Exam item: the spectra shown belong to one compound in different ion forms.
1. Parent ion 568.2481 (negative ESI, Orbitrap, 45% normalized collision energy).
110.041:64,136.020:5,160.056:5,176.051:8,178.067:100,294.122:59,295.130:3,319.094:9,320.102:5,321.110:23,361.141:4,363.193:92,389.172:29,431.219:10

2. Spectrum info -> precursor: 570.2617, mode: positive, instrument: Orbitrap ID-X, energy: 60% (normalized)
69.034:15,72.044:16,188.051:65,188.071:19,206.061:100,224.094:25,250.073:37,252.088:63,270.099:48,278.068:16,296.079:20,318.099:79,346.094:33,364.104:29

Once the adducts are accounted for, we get 569.2554 from 568.2481 as [M-H]-; 569.2544 from 570.2617 as [M+H]+.
Which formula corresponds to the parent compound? C31H32FN7O3
Major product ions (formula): from the [M+H]+ precursor, 318.099 C17H12N5O2+; 224.094 C12H10N5+; 206.061 C11H9FNO2+; 188.071 C11H10NO2+; 188.051 C11H7FNO+
Can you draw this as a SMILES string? CN(C)C(=O)c1cc2cnc(Nc3ccc(NC(=O)C4(C(=O)Nc5ccc(F)cc5)CC4)cc3)nc2n1C1CCCC1
Can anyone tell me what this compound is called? CDK9-IN-8
